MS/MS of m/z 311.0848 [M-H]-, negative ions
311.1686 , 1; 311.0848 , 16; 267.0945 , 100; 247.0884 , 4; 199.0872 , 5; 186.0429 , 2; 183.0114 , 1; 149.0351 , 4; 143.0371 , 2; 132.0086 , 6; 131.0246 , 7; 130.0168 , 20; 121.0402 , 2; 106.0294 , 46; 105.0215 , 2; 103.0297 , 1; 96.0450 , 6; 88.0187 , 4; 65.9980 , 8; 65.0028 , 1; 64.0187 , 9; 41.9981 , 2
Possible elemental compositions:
C14H14F2N2O4 (-0.3 ppm), C10H13FN8OS (+1.2 ppm), C14H20ClF3S (-1.8 ppm), C13H12N8S (+4.8 ppm); 30 CHNOPSFCl formulas within 5 ppm
State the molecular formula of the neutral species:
C14H14F2N2O4
SMILES:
C=CCC(C)(NC(=O)c1cc2occ(C(=O)O)c2[nH]1)C(F)F
Which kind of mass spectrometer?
Orbitrap ID-X
CE:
merged NCE 20/30/60
